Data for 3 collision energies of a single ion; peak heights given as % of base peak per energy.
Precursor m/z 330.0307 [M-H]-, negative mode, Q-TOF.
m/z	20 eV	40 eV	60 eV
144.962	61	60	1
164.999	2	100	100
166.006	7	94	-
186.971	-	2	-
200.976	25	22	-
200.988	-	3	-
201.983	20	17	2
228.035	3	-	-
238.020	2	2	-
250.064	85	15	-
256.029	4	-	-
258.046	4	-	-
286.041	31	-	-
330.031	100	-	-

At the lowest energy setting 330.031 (C14H14Cl2NO4-) is the base peak; at the highest, 164.999 (C8H4ClNO-) is.
FRAGMENTS	286.041 C13H14Cl2NO2-, 250.064 C13H13ClNO2-, 201.983 C8H6Cl2NO-, 166.006 C8H5ClNO-, 164.999 C8H4ClNO-, 144.962 C6H3Cl2-
FORMULA	C14H15Cl2NO4
SMILES	O=C(O)CN(C(=O)c1cc(Cl)cc(Cl)c1)C1CCOCC1
NAME	2-[1-(3,5-dichlorophenyl)-N-(oxan-4-yl)formamido]acetic acid
